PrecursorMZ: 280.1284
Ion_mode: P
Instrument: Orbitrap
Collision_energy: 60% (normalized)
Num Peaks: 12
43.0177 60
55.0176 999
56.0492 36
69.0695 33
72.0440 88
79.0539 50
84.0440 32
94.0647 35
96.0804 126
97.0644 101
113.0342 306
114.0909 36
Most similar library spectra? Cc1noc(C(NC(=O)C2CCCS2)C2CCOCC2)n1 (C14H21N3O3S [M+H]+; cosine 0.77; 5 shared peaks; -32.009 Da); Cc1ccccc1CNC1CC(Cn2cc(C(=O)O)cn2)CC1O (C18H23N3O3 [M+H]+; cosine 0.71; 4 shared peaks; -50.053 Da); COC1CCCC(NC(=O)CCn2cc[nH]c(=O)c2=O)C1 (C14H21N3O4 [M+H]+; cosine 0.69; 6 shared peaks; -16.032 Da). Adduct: [M+H]+. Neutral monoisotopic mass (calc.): 279.1219. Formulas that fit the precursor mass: C8H18ClN7O2 (+0.3 ppm), C13H17N3O4 (-2.8 ppm), C13H20ClF2NO (+3.5 ppm), C12H20F2NO2P (+4.1 ppm); 8 CHNOPSFCl formulas within 5 ppm. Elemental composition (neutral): C13H17N3O4. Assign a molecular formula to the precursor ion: C13H18N3O4+. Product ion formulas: 114.0909 C6H12NO+; 113.0342 C4H5N2O2+; 97.0644 C6H9O+; 96.0804 C6H10N+; 79.0539 C6H7+; 72.0440 C3H6NO+; 55.0176 C3H3O+; 43.0177 C2H3O+. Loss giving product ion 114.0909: C7H6N2O3. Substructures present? amide, alcohol, piperidine. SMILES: O=c1ccc(=O)[nH]n1CCC(=O)N1CCC2CC2(O)C1.
